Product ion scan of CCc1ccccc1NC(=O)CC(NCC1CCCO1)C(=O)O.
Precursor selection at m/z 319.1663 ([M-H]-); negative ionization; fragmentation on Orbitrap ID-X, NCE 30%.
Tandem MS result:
- intense (30-100%): 174.0909 [C11H12NO-],218.0806 [C12H12NO3-],120.0809 [C8H10N-]
- moderate (5-30%): 259.1433 [C15H19N2O2-],156.0653 [C7H10NO3-],156.0807 [C11H10N-],126.0914 [C7H12NO-],198.0757 [C9H12NO4-]
